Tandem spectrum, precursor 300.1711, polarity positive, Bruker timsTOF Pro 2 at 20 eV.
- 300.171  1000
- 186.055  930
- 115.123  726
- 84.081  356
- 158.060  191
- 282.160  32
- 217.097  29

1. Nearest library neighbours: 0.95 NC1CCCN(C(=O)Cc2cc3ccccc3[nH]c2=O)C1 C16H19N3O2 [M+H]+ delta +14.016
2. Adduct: [M+H]+
3. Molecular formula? C17H21N3O2
4. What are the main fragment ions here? 282.160 C17H20N3O+, 186.055 C11H8NO2+, 158.060 C10H8NO+, 115.123 C6H15N2+, 84.081 C5H10N+
5. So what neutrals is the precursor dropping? H2O (water) to 282.160
6. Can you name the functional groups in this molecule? amide; secondary amine; benzene ring; pyridine; piperidine
7. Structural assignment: CNC1CCCN(C(=O)Cc2cc3ccccc3[nH]c2=O)C1
